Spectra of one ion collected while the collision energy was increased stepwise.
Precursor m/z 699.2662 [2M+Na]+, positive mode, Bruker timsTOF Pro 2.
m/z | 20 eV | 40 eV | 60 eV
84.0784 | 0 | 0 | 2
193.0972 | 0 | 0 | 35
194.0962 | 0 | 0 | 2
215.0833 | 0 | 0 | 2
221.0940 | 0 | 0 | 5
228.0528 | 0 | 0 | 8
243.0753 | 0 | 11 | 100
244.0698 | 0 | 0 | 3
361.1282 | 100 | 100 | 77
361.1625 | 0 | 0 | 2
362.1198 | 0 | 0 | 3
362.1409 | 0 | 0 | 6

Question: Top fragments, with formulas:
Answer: 361.1282 C18H18N4NaO3+; 193.0972 C10H13N2O2+
Question: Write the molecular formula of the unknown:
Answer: C18H18N4O3
Question: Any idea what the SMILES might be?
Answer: Cc1cc(C(=O)N2CCCCC2c2nc(-c3ccccc3)no2)on1
